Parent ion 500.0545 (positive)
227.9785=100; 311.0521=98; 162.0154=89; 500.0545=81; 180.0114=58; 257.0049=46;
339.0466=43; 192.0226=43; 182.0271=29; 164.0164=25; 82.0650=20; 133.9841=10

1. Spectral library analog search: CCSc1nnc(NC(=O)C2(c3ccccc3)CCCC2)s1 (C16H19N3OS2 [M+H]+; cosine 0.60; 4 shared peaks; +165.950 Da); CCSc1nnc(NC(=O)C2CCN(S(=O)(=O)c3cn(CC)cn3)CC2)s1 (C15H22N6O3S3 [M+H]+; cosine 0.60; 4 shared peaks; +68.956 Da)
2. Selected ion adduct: [M+H]+
3. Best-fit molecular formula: C18H21N5O4S4
4. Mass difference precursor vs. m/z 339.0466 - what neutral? C4H7N3S2
5. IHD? 11
6. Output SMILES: CCSc1nnc(NC(=O)C2CCN(S(=O)(=O)c3ccc4c(c3)sc(=O)n4C)CC2)s1
7. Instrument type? Orbitrap ID-X
8. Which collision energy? merged NCE 20/30/60
